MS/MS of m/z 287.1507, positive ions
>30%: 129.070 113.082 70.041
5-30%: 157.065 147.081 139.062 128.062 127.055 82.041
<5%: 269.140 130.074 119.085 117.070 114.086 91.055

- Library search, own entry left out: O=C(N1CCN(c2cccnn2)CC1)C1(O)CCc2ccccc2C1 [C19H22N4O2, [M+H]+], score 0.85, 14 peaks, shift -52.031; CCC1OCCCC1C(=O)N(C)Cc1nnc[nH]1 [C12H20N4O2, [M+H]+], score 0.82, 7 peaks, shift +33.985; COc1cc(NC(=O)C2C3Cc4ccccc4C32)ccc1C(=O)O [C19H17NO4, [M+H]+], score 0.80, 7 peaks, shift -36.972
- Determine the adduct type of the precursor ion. [M+H]+
- Assigned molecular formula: C15H18N4O2
- Assigned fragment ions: 157.065 C11H9O+, 139.062 C5H7N4O+, 129.070 C10H9+, 128.062 C10H8+, 127.055 C10H7+, 113.082 C4H9N4+, 82.041 C3H4N3+, 70.041 C2H4N3+
- Mass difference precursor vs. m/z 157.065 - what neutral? C4H10N4O
- Any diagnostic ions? 91.055 = benzyl/tropylium
- Anyone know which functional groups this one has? amide, alcohol, benzene ring
- Candidate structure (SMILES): CN(Cc1nnc[nH]1)C(=O)C1(O)CCc2ccccc2C1
- Identity: 2-hydroxy-N-methyl-N-[(4H-1,2,4-triazol-3-yl)methyl]-1,2,3,4-tetrahydronaphthalene-2-carboxamide
- MS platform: Bruker timsTOF Pro 2
- Energy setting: stepped 20/40/60 eV
- CCS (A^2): 163.7
